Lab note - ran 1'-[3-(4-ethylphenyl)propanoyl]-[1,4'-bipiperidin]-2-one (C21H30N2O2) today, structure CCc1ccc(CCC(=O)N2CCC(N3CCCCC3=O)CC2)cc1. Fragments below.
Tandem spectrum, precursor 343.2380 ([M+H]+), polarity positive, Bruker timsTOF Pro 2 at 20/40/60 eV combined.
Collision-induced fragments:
| m/z | rel. int. | ion |
|---|---|---|
| 84.0820 | 21 | C5H10N+ |
| 91.0553 | 6 | C7H7+ |
| 100.0768 | 8 | C5H10NO+ |
| 105.0706 | 4 | C8H9+ |
| 119.0865 | 25 | C9H11+ |
| 133.1019 | 7 | C10H13+ |
| 138.0923 | 3 | C8H12NO+ |
| 166.1235 | 7 | C10H16NO+ |
| 183.1502 | 84 | C10H19N2O+ |
| 343.2389 | 100 | C21H31N2O2+ |
